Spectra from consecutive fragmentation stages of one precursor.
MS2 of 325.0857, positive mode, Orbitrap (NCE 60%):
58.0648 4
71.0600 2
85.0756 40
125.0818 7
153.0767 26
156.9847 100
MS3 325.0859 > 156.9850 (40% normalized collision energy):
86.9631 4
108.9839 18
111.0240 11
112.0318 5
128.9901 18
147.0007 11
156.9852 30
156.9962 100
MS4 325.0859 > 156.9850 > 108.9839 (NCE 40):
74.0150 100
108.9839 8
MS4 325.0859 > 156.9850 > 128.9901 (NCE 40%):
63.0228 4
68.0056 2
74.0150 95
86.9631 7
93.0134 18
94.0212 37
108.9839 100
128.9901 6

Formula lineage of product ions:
C14H15ClFN4O2+ -(C7H12N4O)-> C7H3ClFO+ -(CHFO)-> C6H2Cl+
C14H15ClFN4O2+ -(C7H12N4O)-> C7H3ClFO+ -(CO)-> C6H3ClF+
{"adduct": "[M+H]+", "formula": "C14H14ClFN4O2", "smiles": "COc1ncc(NC(=O)c2ccc(F)cc2Cl)c(N(C)C)n1"}
